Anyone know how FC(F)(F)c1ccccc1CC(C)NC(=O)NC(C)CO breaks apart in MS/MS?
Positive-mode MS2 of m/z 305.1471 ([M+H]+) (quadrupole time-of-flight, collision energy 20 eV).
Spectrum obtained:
- abundant [>30%]: 76.076
- less abundant [5-30%]: 164.088; 184.094; 305.147
- low abundance [<5%]: 159.042; 167.067; 187.074
CCS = 161.0
